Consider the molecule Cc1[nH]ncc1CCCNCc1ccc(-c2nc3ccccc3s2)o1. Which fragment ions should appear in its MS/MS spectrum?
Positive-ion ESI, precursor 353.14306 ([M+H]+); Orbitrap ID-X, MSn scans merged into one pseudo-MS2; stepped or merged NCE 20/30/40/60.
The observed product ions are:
51.02292:147 65.03854:40 79.01776:187 95.06006:36 109.01062:78 115.05419:66 134.00587:35 136.02149:271 180.01139:62 185.02946:24 186.03719:512 214.03222:999
